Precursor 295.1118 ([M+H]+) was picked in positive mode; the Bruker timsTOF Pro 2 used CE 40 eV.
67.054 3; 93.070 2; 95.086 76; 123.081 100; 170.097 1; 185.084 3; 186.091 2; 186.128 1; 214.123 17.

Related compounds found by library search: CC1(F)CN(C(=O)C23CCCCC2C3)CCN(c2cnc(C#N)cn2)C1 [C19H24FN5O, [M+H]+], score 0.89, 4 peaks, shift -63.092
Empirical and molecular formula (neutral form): C14H18N2O3S
Connectivity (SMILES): NS(=O)(=O)c1cccc(NC(=O)C23CCC(CC2)C3)c1
Give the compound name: N-(3-sulfamoylphenyl)bicyclo[2.2.1]heptane-1-carboxamide
